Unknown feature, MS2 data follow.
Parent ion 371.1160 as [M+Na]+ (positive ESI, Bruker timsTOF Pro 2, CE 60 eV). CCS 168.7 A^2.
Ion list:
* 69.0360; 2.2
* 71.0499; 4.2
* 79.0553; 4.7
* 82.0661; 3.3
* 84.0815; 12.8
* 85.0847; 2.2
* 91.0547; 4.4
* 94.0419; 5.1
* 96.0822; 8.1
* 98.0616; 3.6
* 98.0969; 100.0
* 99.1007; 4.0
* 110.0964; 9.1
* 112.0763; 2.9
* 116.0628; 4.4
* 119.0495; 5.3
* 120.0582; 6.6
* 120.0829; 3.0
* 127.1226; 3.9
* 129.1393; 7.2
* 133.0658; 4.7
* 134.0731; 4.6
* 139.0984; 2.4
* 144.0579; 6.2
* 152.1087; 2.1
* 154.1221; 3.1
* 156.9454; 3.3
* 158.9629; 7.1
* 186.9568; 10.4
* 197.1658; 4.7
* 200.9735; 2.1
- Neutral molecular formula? C16H20N4O3S
- Can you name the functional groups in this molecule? ester; methoxy; urea; piperidine; thiophene; pyrazole
- What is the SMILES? COC(=O)c1csc(NC(=O)N2CCC(Cn3cccn3)CC2)c1
